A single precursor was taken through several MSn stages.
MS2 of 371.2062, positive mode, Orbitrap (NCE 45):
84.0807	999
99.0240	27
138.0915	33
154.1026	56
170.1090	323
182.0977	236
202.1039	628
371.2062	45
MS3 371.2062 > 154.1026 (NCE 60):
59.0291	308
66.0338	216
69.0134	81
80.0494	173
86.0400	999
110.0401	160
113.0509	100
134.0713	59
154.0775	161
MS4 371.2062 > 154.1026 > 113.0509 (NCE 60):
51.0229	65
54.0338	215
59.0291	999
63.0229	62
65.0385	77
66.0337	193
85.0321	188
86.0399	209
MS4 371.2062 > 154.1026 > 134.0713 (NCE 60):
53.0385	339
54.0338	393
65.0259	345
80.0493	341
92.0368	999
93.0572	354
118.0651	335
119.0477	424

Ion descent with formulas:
C18H26F3N4O+ -(C9H13F2N3O)-> C9H13FN+
Adduct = [M+H]+
Formula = C18H25F3N4O
Smiles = CC(C)c1ncnc(N(C)C2CCCN(C(=O)C3CC(F)(F)C3)C2)c1F
